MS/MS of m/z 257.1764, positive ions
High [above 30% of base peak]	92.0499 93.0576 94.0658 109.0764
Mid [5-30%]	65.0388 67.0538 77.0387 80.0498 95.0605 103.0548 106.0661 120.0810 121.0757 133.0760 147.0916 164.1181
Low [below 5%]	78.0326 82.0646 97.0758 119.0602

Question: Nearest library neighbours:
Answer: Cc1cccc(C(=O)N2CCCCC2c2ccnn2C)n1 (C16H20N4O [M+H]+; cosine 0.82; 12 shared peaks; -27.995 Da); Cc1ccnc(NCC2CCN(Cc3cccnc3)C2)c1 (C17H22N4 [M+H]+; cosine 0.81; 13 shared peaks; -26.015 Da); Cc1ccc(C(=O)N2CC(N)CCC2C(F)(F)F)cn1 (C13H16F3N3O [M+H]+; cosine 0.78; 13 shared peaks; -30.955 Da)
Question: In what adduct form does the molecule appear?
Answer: [M+H]+
Question: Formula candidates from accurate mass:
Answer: C15H20N4 (+1.3 ppm), C12H21FN4O (-3.2 ppm), C9H22F2N4O2 (-7.6 ppm); 5 CHNOPSFCl formulas within 10 ppm
Question: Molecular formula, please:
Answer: C15H20N4
Question: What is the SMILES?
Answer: Cc1cc(C2CCCN(Cc3cccnc3)C2)n[nH]1
Question: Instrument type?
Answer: Bruker timsTOF Pro 2
Question: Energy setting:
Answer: 60 eV
Question: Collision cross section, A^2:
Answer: 164.8
